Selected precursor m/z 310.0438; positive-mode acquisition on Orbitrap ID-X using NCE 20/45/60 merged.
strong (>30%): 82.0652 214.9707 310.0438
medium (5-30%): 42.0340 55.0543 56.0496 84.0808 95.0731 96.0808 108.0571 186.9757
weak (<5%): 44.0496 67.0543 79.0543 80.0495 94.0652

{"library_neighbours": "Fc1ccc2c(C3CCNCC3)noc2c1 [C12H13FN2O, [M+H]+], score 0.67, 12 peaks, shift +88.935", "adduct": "[M+H]+", "formula": "C14H16BrNO2", "fragments": "84.0808 C5H10N+; 82.0652 C5H8N+; 56.0496 C3H6N+", "smiles": "COc1cc(Br)c2oc(C3CCNCC3)cc2c1", "name": "Brofaromine"}
